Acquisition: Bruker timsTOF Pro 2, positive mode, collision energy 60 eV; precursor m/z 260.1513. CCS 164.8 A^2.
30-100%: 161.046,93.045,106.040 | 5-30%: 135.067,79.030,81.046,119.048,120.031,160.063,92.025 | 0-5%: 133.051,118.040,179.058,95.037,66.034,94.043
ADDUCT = [M+H]+
FORMULA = C13H17N5O
RDBE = 8
SMILES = Cc1ccnc2nc(C(=O)NCC3CCCC3)nn12
NAME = N-(cyclopentylmethyl)-7-methyl-[1,2,4]triazolo[1,5-a]pyrimidine-2-carboxamide
